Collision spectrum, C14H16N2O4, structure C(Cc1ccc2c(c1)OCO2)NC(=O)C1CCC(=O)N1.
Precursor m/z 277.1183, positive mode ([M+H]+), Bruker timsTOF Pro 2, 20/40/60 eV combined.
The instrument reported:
149.061   999 [C9H9O2+]
91.055   511 [C7H7+]
166.087   363 [C9H12NO2+]
84.045   347 [C4H6NO+]
119.050   277 [C8H7O+]
277.118   273 [C14H17N2O4+]
232.098   27 [C13H14NO3+]
65.039   22 [C5H5+]
